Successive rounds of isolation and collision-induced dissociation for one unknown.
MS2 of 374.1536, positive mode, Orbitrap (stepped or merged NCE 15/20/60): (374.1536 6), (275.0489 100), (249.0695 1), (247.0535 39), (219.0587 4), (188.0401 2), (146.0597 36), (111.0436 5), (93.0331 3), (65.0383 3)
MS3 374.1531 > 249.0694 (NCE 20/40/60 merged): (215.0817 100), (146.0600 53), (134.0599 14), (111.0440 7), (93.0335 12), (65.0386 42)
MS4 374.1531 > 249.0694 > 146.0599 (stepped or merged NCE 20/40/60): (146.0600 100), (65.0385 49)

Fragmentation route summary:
C19H24N3O3S+ -(C7H11NO)-> C12H13N2O2S+
1. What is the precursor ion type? [M+H]+
2. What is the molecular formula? C19H23N3O3S
3. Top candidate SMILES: COc1ccccc1-n1ccnc(SCC(=O)NC2CCCCC2)c1=O
